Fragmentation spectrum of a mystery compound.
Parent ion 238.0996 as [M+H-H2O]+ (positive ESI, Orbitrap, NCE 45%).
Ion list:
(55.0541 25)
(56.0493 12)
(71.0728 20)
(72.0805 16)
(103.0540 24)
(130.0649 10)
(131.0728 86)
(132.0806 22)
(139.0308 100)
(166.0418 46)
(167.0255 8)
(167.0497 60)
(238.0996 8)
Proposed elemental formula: C13H18ClNO2
Common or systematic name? hydroxybupropion
Molecular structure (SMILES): CC(NC(C)(C)CO)C(=O)c1cccc(Cl)c1
